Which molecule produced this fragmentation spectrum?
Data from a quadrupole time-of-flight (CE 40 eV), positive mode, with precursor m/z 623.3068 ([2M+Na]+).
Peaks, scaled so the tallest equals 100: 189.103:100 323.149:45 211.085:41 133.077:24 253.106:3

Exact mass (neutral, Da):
300.1586
Determine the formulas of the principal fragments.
211.085 C11H12N2NaO+, 189.103 C11H13N2O+, 133.077 C8H9N2+
From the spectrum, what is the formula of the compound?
C16H20N4O2
Predicted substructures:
lactam; aniline nitrogen; benzene ring
2D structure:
CCCc1nc(CN2CC(C)C(=O)Nc3ccccc32)no1
